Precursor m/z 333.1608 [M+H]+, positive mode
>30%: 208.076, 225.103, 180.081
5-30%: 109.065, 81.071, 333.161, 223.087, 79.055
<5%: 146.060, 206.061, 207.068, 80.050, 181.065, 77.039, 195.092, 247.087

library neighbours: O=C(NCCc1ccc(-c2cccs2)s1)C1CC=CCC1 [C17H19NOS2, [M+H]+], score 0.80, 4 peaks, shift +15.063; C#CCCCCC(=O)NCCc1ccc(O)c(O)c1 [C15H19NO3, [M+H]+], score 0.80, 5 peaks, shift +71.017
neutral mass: 332.1525
candidate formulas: C9H23F2N6O3P (-0.6 ppm), C10H25FN4O5S (+1.7 ppm), C21H20N2O2 (+3.1 ppm), C9H26FN6O2PS (-7.3 ppm), C26H20 (-9.0 ppm); 51 CHNOPSFCl formulas within 10 ppm
formula: C21H20N2O2
fragments: 225.103 C14H13N2O+; 223.087 C14H11N2O+; 208.076 C14H10NO+; 180.081 C13H10N+; 109.065 C7H9O+; 81.071 C6H9+; 79.055 C6H7+
smiles: O=C(NC(c1cccnc1)c1cc2ccccc2o1)C1C2CCCC21
instrument: Bruker timsTOF Pro 2
collision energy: 40 eV
ccs: 192.8
